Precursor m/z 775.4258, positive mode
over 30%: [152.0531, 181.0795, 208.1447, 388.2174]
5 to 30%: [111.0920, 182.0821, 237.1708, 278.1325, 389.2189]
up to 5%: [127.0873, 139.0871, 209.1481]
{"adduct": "[2M+H]+", "formula": "C20H29N5OS", "groups": "lactam; secondary amine; pyrazole; thiazole", "smiles": "Cc1nn(C)c(C)c1C1C(CNCc2cnc(C3CCC3)s2)CC(=O)N1C", "instrument": "Bruker timsTOF Pro 2", "collision_energy": "40 eV", "ccs": "282.0"}
